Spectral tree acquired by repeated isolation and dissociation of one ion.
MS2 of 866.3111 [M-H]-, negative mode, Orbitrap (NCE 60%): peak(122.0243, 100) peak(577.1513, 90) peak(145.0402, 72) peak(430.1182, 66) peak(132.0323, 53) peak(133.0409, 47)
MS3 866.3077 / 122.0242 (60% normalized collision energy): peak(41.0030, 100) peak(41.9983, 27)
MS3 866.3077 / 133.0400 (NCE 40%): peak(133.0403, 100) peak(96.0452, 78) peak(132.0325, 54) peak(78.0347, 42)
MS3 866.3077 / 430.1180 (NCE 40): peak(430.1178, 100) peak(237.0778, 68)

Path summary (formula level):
C45H49ClN7O7S-, minus C38H44ClN5O6S gives C7H5N2O-
Empirical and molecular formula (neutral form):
C45H50ClN7O7S
How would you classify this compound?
Piperazines
Best-matching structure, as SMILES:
[nH]1ccc2cc(Oc3cc(N4CCN(CC5=C(c6ccc(Cl)cc6)CC(C)(C)CC5)CC4)ccc3C(=O)NS(=O)(=O)c3ccc(NCC4CCOCC4)c([N+](=O)[O-])c3)cnc12
Common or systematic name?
Venetoclax
